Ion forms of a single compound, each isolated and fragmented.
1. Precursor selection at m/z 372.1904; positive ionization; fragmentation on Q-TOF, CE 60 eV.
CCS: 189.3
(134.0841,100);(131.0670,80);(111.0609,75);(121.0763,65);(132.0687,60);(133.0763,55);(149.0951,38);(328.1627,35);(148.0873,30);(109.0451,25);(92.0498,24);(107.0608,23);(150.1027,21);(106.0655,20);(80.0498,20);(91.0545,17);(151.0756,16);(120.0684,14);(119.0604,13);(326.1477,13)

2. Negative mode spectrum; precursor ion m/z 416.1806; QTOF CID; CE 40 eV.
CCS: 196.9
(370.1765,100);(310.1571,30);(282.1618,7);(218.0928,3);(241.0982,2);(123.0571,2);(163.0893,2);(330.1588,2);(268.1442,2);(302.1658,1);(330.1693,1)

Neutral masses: 371.1831 from 372.1904 as [M+H]+; 371.1824 from 416.1806 as [M+HCOO]-.
What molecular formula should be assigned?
C18H24F3N3O2
What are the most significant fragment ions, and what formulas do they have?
from the [M+HCOO]- precursor, 370.1765 C18H23F3N3O2-; 282.1618 C17H20N3O-
Structure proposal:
O=C(NCc1ccnc(N2CCOCC2)c1)C1CCCC(C(F)(F)F)C1
